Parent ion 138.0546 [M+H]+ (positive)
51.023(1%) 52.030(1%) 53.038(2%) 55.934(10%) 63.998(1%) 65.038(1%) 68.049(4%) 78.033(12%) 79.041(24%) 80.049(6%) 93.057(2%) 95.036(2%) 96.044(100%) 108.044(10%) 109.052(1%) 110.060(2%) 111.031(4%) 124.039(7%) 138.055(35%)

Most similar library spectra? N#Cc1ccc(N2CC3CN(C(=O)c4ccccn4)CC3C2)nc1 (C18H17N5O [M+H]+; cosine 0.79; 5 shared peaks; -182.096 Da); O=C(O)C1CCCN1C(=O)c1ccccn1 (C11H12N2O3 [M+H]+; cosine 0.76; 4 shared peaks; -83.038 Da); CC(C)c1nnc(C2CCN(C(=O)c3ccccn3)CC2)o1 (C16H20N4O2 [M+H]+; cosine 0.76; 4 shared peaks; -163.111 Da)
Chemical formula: C7H7NO2
Compound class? Pyridinecarboxylic acids and derivatives
Pathway, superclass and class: Alkaloids > Nicotinic acid alkaloids > Pyridine alkaloids
Molecule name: Methyl nicotinate
Structure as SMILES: COC(=O)c1cccnc1
Instrument: Orbitrap ID-X
Collision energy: 45% (normalized)
